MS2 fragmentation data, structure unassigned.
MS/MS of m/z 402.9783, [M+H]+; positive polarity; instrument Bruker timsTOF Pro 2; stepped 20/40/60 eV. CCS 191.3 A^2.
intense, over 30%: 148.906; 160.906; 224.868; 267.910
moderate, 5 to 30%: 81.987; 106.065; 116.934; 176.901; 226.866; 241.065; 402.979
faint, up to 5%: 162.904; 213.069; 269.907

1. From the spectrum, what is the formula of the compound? C14H15BrN2O3S2
2. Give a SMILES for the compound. Cc1ccccc1NC(=O)CN(C)S(=O)(=O)c1ccc(Br)s1
3. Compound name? 2-(N-methyl-5-bromothiophene-2-sulfonamido)-N-(2-methylphenyl)acetamide
